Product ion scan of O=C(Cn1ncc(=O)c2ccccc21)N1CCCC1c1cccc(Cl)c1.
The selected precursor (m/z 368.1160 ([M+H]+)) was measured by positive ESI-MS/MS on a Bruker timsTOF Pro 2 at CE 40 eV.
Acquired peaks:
70.0655 73 C4H8N+
147.0563 69
165.0472 80 C10H10Cl+
187.0506 42 C10H7N2O2+
194.0738 89 C11H13ClN+
222.0684 100 C12H13ClNO+
368.1167 51 C20H19ClN3O2+
Collision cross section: 184.4
